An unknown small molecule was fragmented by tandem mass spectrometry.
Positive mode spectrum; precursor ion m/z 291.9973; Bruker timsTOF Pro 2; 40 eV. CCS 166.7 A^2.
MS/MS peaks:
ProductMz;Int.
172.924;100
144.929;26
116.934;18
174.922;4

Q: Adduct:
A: [M+H-CH3OH]+
Q: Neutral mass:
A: 323.0157
Q: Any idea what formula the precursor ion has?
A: C13H11BrNO2+
Q: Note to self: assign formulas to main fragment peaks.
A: 172.924 C5H2BrO2+; 144.929 C4H2BrO+; 116.934 C3H2Br+
Q: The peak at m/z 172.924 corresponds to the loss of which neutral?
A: C8H9N
Q: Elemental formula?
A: C14H14BrNO3
Q: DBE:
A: 8
Q: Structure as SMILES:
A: COC(CNC(=O)c1coc(Br)c1)c1ccccc1
